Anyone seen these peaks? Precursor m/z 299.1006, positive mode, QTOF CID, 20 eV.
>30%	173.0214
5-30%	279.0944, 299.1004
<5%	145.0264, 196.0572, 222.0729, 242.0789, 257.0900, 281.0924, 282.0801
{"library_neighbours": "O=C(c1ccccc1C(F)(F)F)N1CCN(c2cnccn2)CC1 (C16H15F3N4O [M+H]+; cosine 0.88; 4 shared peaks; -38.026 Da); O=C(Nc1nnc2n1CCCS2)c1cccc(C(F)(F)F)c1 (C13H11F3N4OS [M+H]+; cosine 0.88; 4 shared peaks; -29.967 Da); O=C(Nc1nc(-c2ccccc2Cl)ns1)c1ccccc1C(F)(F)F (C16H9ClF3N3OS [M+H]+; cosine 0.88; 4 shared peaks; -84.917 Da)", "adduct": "[M+H]+", "formula": "C14H13F3N2O2", "neutral_losses": "FH (hydrogen fluoride) to 279.0944", "smiles": "Cc1noc(C)c1N(C)C(=O)c1ccccc1C(F)(F)F"}
